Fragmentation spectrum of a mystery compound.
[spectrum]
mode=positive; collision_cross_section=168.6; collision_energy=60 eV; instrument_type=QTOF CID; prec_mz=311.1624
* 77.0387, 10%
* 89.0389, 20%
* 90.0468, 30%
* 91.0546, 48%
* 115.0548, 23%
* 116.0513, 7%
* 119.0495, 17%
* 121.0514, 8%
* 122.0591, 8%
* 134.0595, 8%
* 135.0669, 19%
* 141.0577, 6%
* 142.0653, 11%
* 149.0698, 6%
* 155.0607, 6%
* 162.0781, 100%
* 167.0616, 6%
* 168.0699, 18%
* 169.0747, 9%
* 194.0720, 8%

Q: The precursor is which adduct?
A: [M+H]+
Q: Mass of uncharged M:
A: 310.1542
Q: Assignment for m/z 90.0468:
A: C7H6+
Q: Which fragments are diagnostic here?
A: 91.0546 = benzyl/tropylium, 77.0387 = phenyl
Q: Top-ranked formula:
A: C16H18N6O
Q: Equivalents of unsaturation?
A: 11
Q: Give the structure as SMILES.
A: CCNC(=O)c1cccc(CNc2ccc3nc(C)nn3n2)c1
Q: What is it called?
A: N-ethyl-3-[({2-methyl-[1,2,4]triazolo[1,5-b]pyridazin-6-yl}amino)methyl]benzamide
